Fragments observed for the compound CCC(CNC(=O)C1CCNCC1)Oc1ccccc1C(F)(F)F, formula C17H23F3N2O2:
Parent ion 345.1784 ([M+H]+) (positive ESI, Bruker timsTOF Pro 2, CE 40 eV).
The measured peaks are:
# big peaks
84.0810 [C5H10N+] 112.0761 [C6H10NO+]
# mid-size peaks
94.0656 [C6H8N+] 194.0982
# small peaks
165.1389 [C10H17N2+]
Collision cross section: 180.3
